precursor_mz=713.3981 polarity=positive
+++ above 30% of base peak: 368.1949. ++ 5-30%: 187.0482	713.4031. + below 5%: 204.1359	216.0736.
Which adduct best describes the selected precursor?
[2M+Na]+
Which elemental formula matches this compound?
C19H27N3O3
Give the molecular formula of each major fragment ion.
368.1949 C19H27N3NaO3+, 187.0482 C8H8N2NaO2+
Top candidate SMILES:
COc1ccc(C)nc1NC(=O)N1CC2(CCC2)C1C1CCOCC1
Which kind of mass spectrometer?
Bruker timsTOF Pro 2
Collision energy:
stepped 20/40/60 eV
Collision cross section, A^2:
268.3
